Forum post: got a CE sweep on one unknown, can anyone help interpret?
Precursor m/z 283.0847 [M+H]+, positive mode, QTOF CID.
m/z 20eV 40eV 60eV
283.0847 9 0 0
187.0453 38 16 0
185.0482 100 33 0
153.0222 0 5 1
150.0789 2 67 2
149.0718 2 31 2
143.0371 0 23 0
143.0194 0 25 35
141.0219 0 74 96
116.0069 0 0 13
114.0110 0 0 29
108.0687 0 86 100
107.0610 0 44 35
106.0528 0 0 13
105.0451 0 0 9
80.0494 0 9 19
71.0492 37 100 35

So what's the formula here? C13H15ClN2O3
Propose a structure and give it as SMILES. c1(NC(=O)C2CCCO2)ccc(NC(C)=O)c(Cl)c1
